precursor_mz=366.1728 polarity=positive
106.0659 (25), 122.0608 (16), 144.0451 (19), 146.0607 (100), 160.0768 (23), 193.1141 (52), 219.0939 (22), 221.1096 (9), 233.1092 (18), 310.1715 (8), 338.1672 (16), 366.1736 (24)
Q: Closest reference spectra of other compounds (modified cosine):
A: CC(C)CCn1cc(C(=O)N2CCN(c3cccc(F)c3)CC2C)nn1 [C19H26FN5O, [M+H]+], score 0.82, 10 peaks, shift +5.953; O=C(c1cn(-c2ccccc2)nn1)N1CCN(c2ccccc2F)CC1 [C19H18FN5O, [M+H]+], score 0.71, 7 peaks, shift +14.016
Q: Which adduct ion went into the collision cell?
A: [M+H]+
Q: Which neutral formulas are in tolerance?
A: C20H20FN5O (+0.9 ppm), C16H25F2NO6 (+1.5 ppm), C10H26F2N5O5P (+4.3 ppm); 59 CHNOPSFCl formulas within 10 ppm
Q: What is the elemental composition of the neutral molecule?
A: C20H20FN5O
Q: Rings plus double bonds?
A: 13
Q: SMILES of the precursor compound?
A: CC1CN(c2cccc(F)c2)CCN1C(=O)c1cn(-c2ccccc2)nn1
Q: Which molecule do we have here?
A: 4-(3-fluorophenyl)-2-methyl-1-(1-phenyl-1H-1,2,3-triazole-4-carbonyl)piperazine
Q: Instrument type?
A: Bruker timsTOF Pro 2
Q: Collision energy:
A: 20 eV
Q: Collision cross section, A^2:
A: 191.9
